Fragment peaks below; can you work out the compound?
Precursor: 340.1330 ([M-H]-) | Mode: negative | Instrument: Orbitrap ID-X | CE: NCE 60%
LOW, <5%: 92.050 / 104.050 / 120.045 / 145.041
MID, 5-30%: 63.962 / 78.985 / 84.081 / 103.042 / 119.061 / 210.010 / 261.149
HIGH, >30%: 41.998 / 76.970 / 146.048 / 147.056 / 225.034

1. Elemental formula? C15H23N3O4S
2. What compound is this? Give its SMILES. C1C(C)OCCCN1C(=O)NCc1cccc(NS(C)(=O)=O)c1
